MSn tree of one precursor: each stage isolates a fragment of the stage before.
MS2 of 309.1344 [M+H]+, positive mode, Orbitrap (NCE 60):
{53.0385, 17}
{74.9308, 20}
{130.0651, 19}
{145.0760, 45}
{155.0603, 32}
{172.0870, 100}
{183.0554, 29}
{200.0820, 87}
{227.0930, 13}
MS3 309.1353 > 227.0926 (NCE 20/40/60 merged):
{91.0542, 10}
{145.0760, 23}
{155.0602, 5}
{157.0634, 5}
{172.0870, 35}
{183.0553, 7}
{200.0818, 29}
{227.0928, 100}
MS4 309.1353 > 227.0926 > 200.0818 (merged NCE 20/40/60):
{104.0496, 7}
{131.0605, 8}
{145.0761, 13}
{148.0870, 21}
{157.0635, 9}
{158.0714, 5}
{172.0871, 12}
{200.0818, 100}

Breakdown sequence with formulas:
C17H17N4O2+ -(C5H6O)-> C12H11N4O+ -(CHN)-> C11H10N3O+
Q: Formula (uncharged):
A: C17H16N4O2
Q: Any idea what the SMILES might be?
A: COCC#CCn1cnc2c(cnn2-c2ccc(C)cc2)c1=O
Q: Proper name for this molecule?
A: 5-(4-methoxybut-2-yn-1-yl)-1-(4-methylphenyl)-1H,4H,5H-pyrazolo[3,4-d]pyrimidin-4-one
